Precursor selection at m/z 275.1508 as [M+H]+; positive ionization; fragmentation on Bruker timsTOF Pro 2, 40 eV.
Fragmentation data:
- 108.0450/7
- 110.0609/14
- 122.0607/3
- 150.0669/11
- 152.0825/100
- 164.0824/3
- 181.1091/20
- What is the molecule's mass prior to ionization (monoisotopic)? 274.1430
- Identify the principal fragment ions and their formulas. 181.1091 C8H13N4O+; 164.0824 C8H10N3O+; 152.0825 C7H10N3O+; 150.0669 C7H8N3O+; 110.0609 C6H8NO+; 108.0450 C6H6NO+
- Annotate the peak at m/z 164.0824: C8H10N3O+
- Elemental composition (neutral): C14H18N4O2
- Groups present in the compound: amide; pyrrolidine; pyrimidine
- Structure, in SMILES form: Nc1nc(O)cc(C2CCN(C(=O)C3CC=CC3)C2)n1
